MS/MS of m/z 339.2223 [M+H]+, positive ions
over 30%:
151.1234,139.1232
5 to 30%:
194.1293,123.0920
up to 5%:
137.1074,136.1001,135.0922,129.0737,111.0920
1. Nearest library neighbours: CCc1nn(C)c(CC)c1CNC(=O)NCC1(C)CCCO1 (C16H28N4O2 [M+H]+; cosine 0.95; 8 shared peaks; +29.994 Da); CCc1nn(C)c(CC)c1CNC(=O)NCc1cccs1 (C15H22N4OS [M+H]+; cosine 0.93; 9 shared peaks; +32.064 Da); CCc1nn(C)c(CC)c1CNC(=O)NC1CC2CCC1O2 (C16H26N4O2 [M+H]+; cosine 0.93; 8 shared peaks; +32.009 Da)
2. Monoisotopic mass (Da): 338.2140
3. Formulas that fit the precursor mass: C22H27FN2 (-2.4 ppm), C17H36ClO2P (+2.6 ppm), C17H30N4OS (+2.9 ppm), C16H34O5S (+6.9 ppm); 22 CHNOPSFCl formulas within 10 ppm
4. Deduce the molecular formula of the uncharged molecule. C17H30N4OS
5. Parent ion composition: C17H31N4OS+
6. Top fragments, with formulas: 194.1293 C10H16N3O+; 151.1234 C9H15N2+; 139.1232 C8H15N2+
7. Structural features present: urea; thioether; pyrazole
8. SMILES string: CCSC1CCC(NC(=O)NCc2c(CC)nn(C)c2CC)C1
9. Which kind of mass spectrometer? Bruker timsTOF Pro 2
10. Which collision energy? 40 eV
11. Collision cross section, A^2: 190.0
